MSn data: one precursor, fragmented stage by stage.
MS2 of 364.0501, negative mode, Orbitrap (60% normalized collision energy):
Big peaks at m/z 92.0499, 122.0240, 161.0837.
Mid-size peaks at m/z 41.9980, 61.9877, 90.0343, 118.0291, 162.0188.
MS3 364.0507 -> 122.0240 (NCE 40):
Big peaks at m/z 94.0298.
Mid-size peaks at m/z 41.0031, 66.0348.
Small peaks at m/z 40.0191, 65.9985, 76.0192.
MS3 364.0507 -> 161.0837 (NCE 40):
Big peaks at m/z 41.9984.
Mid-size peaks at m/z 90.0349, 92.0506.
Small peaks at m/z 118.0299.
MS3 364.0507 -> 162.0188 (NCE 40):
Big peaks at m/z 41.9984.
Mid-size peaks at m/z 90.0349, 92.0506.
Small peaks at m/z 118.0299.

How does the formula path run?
C18H16Cl2NO3- -(C8H5Cl2O2)-> C10H11NO-
C18H16Cl2NO3- -(C10H12Cl2)-> C8H4NO3-
{"adduct": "[M-H]-", "formula": "C18H17Cl2NO3", "smiles": "CC(C)C(=O)Nc1cccc(C(=O)OCc2ccc(Cl)c(Cl)c2)c1"}
